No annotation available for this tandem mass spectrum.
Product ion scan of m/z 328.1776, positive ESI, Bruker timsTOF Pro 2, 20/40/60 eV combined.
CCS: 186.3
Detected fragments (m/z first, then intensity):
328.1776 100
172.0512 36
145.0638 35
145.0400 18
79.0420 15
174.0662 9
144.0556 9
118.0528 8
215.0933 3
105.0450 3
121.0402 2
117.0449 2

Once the [M+H]+ adduct is accounted for, M = 328.1776 - 1.0073 = 327.1703 Da.
Got 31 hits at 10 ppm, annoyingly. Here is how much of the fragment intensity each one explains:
C17H21N5O2 +2.4 ppm, 100%
C12H19F2N9 -8.6 ppm, 98%
C15H20F3N5 +9.9 ppm, 100%
Equally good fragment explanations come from C17H21N5O2 and C15H20F3N5. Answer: C17H21N5O2, with +2.4 ppm error and RDBE 10.
Main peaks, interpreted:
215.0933 C11H11N4O+, loss of C6H11NO
174.0662 C9H8N3O+, loss of C8H14N2O
172.0512 C9H6N3O+, loss of C8H16N2O
144.0556 C8H6N3+, loss of C9H16N2O2
79.0420 C5H5N+, loss of C12H17N4O2
The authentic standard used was 3-(2-methylpropyl)-4-[1-(pyridin-4-yl)-1H-pyrazole-4-carbonyl]piperazin-2-one, C17H21N5O2, SMILES CC(C)CC1C(=O)NCCN1C(=O)c1cnn(-c2ccncc2)c1.
